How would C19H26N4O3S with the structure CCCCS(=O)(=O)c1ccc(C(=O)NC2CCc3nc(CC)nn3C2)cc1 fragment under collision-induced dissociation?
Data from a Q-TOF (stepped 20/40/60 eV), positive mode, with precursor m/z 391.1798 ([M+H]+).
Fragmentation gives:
No.,Peak m/z,int,Annotation
1,104.0263,0.05,
2,111.0810,0.03,
3,121.0291,0.25,
4,124.0880,0.03,C6H10N3+
5,138.1043,0.03,
6,150.1032,0.47,C8H12N3+
7,168.1141,0.14,
8,225.0573,0.17,C11H13O3S+
9,225.0642,0.03,
10,269.1388,0.03,C15H17N4O+
11,270.1473,0.12,
12,391.1804,1.00,C19H27N4O3S+
Ion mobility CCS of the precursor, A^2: 207.8
